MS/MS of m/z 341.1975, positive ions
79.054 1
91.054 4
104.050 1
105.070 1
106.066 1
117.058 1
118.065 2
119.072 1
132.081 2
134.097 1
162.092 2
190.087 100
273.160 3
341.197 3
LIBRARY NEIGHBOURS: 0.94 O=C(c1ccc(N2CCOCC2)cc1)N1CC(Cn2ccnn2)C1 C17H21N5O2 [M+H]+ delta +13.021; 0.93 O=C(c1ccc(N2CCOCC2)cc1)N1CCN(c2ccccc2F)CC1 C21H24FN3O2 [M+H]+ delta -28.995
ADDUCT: [M+H]+
FORMULA: C19H24N4O2
GROUPS: amide, aniline nitrogen, benzene ring, morpholine, pyrrolidine, pyrazole
SMILES: O=C(c1ccc(N2CCOCC2)cc1)N1CCCC1Cn1cccn1
INSTRUMENT: Bruker timsTOF Pro 2
COLLISION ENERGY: 20/40/60 eV combined
CCS: 187.5
